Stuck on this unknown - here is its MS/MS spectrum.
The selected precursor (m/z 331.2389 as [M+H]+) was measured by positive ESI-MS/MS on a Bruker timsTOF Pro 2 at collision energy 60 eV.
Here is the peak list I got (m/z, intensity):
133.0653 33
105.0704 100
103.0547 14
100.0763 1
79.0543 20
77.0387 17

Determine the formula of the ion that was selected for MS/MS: C20H31N2O2+. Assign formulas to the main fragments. 133.0653 C9H9O+, 105.0704 C8H9+, 103.0547 C8H7+, 79.0543 C6H7+, 77.0387 C6H5+. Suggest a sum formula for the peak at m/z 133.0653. C9H9O+. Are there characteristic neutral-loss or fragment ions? 77.0387 = phenyl. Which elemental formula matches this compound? C20H30N2O2. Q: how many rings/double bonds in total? 7. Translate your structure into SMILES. Cc1cccc(C(=O)N2CCC(CCN3CCOCC3)CC2)c1C.
